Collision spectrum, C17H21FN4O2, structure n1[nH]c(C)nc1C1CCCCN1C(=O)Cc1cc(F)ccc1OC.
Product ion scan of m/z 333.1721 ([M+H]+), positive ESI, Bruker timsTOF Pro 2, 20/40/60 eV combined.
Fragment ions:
m/e: 167.131,333.172,84.056,84.081,109.046,139.057,150.104,83.030
I: 1000,298,294,269,238,191,81,34
